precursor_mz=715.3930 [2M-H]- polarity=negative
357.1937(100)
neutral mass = 358.2005
formula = C19H26N4O3
fragments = 357.1937 C19H25N4O3-
instrument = Bruker timsTOF Pro 2
collision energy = 20 eV
ccs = 268.6
